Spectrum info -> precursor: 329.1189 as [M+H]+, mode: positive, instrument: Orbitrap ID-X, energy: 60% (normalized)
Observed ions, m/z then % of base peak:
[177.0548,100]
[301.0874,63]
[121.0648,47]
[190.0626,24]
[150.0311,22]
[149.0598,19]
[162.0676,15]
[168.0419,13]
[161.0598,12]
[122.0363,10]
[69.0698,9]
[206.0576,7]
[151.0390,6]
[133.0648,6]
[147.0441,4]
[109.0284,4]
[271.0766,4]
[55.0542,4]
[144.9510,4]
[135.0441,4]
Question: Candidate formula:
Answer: C19H17FO4
Question: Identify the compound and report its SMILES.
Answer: CCOc1ccc2c(=O)c(Oc3ccc(F)cc3)c(C)oc2c1C
